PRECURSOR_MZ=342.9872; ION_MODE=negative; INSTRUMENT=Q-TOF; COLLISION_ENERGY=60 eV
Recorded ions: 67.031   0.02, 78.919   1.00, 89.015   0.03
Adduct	[M-H]-
Formula	C11H13BrN4O2S
Groups	sulfonamide; pyridine; imidazole; aryl bromide
Name	N-(4-bromopyridin-2-yl)-1-(propan-2-yl)-1H-imidazole-4-sulfonamide
Smiles	CC(C)n1cnc(S(=O)(=O)Nc2cc(Br)ccn2)c1
